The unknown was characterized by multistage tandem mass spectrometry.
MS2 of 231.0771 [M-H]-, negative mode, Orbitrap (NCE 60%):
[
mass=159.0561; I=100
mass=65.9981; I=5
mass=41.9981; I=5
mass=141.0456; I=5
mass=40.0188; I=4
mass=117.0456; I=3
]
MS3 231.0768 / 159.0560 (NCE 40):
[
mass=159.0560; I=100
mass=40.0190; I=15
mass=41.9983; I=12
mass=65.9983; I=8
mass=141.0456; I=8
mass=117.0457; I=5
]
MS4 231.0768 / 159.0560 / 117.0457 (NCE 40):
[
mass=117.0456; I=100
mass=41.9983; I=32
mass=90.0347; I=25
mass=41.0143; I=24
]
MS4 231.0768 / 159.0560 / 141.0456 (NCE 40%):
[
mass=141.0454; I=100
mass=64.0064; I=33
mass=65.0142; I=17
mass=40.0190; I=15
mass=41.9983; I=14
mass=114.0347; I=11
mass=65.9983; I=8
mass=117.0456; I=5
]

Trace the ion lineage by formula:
C12H11N2O3-, minus C3H4O2 gives C9H7N2O-, minus C2H2O gives C7H5N2-
C12H11N2O3-, minus C3H4O2 gives C9H7N2O-, minus H2O gives C9H5N2-
Proposed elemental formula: C12H12N2O3. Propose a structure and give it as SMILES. c12ccccc1c(=O)n(CCC(=O)O)c(C)n2. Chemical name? 3-(2-METHYL-4-OXO-4H-QUINAZOLIN-3-YL)-PROPIONIC ACID.
